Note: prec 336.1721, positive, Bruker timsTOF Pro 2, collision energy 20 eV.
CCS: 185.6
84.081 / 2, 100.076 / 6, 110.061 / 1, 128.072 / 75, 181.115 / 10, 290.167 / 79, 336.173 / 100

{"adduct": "[M+H]+", "candidate_formulas": "C17H22FN3O3 (+0.9 ppm), C12H23ClFN7O (+3.5 ppm), C17H25ClF3N (+6.2 ppm); 35 CHNOPSFCl formulas within 10 ppm", "formula": "C17H22FN3O3", "neutral_losses": "CH2O2 (formic acid (or H2O + CO)) to 290.167", "smiles": "O=C(O)C1CCCN1CC(=O)N1CCN(c2ccc(F)cc2)CC1"}
